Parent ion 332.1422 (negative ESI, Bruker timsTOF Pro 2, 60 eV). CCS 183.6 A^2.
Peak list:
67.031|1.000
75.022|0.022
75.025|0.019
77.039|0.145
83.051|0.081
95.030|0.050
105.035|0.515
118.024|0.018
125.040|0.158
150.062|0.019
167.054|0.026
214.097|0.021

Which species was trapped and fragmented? [M-H]-
Give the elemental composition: C17H20FN3O3
Assigned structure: n1(CC2CC(O)C(NC(=O)c3ccc(CO)c(F)c3)C2)cccn1
